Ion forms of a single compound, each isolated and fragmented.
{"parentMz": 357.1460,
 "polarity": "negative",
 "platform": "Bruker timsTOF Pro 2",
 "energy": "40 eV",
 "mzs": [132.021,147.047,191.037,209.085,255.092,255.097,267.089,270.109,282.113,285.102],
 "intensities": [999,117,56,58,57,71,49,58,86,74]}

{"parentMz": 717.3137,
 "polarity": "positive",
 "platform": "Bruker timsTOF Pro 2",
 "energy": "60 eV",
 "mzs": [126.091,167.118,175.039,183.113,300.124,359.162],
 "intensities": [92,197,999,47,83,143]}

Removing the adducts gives 358.1533 from 357.1460 as [M-H]-, 358.1532 from 717.3137 as [2M+H]+.
formula	C19H22N2O5
fragments	from the [M-H]- precursor, 282.113 C17H16NO3-; 209.085 C14H11NO-; 132.021 C8H4O2-
smiles	CNC(=O)C12CCOCC1CN(C(=O)c1coc3ccc(OC)cc13)C2
